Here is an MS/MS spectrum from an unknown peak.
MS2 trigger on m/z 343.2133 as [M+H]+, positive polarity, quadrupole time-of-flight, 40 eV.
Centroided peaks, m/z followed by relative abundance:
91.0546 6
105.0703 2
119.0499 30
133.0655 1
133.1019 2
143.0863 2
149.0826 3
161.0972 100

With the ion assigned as [M+H]+, the free molecule has mass 343.2133 - 1.0073 = 342.2060.
34 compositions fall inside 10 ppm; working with C19H26N4O2 (+1.3 ppm; RDBE 9).
The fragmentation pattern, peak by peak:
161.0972 C11H13O+, loss of C8H14N4O
119.0499 C8H7O+, loss of C11H20N4O
91.0546 C7H7+, loss of C12H20N4O2; benzyl/tropylium
Assigned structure COC1CC(c2nc(C)n[nH]2)N(Cc2cccc3c2OC(C)(C)C3)C1; molecular formula C19H26N4O2.
Stereochemistry: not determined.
